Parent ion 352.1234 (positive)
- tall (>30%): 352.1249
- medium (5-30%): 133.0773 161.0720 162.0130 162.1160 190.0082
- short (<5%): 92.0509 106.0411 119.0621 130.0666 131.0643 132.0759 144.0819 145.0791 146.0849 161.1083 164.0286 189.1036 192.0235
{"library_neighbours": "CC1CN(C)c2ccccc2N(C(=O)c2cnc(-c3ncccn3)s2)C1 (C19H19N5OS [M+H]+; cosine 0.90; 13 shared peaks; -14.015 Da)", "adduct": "[M+H]+", "candidate_formulas": "C18H17N5OS (+2.1 ppm), C11H18FN5O7 (-8.3 ppm), C11H22N5O4PS (+8.9 ppm); 80 CHNOPSFCl formulas within 10 ppm", "formula": "C18H17N5OS", "fragments": "190.0082 C8H4N3OS+; 164.0286 C7H6N3S+; 162.1160 C10H14N2+; 162.0130 C7H4N3S+; 161.0720 C9H9N2O+; 133.0773 C8H9N2+; 92.0509 C6H6N+", "smiles": "c1nc(-c2ncccn2)sc1C(=O)N1CCCN(C)c2ccccc21", "instrument": "Bruker timsTOF Pro 2", "collision_energy": "stepped 20/40/60 eV", "ccs": "179.4"}
